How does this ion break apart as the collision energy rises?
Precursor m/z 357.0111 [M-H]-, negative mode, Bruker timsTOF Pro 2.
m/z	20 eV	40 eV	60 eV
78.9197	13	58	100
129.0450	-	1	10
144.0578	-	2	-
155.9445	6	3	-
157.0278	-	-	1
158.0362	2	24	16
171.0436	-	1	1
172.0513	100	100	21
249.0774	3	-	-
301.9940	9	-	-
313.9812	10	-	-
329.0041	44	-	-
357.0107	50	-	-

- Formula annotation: C14H11BrN6O
- Output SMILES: Cc1ccc(NC(=O)c2cncc(Br)c2)cc1-n1cnnn1
